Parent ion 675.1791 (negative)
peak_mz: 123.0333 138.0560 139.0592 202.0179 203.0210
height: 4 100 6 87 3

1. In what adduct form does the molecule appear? [2M-H]-
2. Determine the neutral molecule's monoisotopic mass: 338.0936
3. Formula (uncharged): C15H18N2O5S
4. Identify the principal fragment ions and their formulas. 202.0179 C7H8NO4S-; 138.0560 C7H8NO2-
5. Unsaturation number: 8
6. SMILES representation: CCN(c1ccc(O)cc1)S(=O)(=O)c1cc(C(=O)OC)n(C)c1
7. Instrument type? Bruker timsTOF Pro 2
8. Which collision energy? 60 eV
9. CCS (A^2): 249.3
